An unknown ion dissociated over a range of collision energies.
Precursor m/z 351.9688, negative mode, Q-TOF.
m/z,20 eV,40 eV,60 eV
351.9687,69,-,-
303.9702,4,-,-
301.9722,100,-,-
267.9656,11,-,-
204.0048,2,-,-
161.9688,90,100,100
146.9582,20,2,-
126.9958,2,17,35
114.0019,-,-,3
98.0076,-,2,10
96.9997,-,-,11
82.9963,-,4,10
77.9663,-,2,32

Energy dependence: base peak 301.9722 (C11H9ClNO3S2-) at low CE -> 161.9688 (C4H4NO2S2-) at high CE.
Adduct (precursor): [M-H]-
Assign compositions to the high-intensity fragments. 301.9722 C11H9ClNO3S2-, 267.9656 C8H5ClF2NO3S-, 161.9688 C4H4NO2S2-, 146.9582 C4H3O2S2-, 126.9958 C6H4ClO-, 82.9963 C4H3S-, 77.9663 NO2S-
From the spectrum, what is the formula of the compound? C12H10ClF2NO3S2
Give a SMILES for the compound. O=S(=O)(NCc1cc(Cl)ccc1OC(F)F)c1ccsc1
